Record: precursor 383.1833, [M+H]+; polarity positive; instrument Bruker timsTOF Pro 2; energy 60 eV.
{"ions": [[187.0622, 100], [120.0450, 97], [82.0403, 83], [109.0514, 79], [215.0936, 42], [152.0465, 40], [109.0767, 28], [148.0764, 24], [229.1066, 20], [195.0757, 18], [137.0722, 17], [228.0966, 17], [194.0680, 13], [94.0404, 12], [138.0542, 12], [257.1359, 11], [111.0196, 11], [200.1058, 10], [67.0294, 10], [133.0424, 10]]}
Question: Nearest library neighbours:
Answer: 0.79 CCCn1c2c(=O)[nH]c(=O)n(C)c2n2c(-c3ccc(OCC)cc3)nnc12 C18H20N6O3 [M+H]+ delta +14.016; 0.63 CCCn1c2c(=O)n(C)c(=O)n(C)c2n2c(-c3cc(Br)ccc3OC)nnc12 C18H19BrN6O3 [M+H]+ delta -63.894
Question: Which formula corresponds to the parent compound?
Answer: C19H22N6O3
Question: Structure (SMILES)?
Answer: CCCn1c2c(=O)n(C)c(=O)n(C)c2n2c(-c3ccc(OCC)cc3)nnc12
